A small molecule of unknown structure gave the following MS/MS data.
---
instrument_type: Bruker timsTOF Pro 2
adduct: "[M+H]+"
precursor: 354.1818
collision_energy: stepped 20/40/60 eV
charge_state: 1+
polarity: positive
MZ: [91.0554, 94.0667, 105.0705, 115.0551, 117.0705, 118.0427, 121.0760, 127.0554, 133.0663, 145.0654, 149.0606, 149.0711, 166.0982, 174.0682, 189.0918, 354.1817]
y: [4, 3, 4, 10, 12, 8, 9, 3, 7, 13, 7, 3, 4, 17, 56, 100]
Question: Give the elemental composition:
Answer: C20H23N3O3
Question: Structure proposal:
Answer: Cn1cc(C2CC2C(=O)NC(c2ccc3c(c2)OCCO3)C2CC2)cn1
